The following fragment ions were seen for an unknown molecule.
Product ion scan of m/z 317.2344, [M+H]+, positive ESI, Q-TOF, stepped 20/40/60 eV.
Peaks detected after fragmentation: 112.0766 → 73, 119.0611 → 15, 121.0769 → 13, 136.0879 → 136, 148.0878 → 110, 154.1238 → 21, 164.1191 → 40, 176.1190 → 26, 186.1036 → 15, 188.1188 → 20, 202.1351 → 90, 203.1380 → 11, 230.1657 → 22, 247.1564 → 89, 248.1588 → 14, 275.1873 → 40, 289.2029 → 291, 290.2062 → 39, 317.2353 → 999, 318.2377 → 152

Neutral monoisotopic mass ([M+H]+): 317.2344 - 1.0073 = 316.2271 Da
10 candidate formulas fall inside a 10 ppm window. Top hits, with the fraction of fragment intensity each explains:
C18H28N4O +2.6 ppm, 82%
C16H33N2O2P -2.7 ppm, 65%
C8H26F2N10O +3.8 ppm, 50%
C18H36S2 +4.0 ppm, 34%
C11H25FN10 +7.4 ppm, 59%
Looks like C18H28N4O is the answer: fragments fit, +2.6 ppm, RDBE 7.
Product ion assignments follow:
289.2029 C16H25N4O+, loss of ethylene (C2H4)
275.1873 C15H23N4O+, loss of C3H6
247.1564 C13H19N4O+, loss of C5H10
202.1351 C12H16N3+, loss of C6H13NO
164.1191 C9H14N3+, loss of C9H15NO
148.0878 C8H10N3+, loss of C10H19NO
136.0879 C7H10N3+, loss of C11H19NO
112.0766 C6H10NO+, loss of C12H19N3
ID: Cc1cc(N2CC(C)C(N3CCOCC3)C2)nc(C2CCC2)n1  FORMULA: C18H28N4O
